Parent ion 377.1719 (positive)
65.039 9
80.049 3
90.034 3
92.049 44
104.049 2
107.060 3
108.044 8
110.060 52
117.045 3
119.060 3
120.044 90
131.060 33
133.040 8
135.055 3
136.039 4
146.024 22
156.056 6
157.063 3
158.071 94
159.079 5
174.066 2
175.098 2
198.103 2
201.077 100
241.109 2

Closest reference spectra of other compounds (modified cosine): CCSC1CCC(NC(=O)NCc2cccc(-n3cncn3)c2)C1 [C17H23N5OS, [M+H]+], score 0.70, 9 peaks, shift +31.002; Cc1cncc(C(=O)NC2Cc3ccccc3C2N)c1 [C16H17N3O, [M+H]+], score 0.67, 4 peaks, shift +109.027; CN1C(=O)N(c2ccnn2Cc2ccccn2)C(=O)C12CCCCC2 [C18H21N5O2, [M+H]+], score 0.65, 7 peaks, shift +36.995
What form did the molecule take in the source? [M+H]+
Molecule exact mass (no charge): 376.1648
Candidate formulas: C20H20N6O2 (-0.4 ppm), C17H24ClF3N4 (+1.2 ppm), C11H26ClFN6O5 (+2.4 ppm), C18H33O2PS2 (-3.5 ppm); 52 CHNOPSFCl formulas within 5 ppm
Provide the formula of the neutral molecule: C20H20N6O2
Label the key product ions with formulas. 201.077 C10H9N4O+, 158.071 C9H8N3+, 131.060 C8H7N2+, 120.044 C7H6NO+, 92.049 C6H6N+
2D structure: O=C(NCc1cccnc1-n1ccnc1)Nc1cccc(C(=O)NC2CC2)c1
Instrument: Orbitrap ID-X
CE: 60% (normalized)
